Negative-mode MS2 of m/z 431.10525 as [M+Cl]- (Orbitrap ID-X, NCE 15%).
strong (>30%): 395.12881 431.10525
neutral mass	396.1368
formula	C19H20N6O2S
fragments	395.12881 C19H19N6O2S-
neutral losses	ClH (hydrogen chloride) to 395.12881
rdbe	13
groups	amide, benzene ring, thiophene
smiles	Cn1nnnc1-c1cccc(NC(=O)CCC(=O)N2CCc3sccc3C2)c1
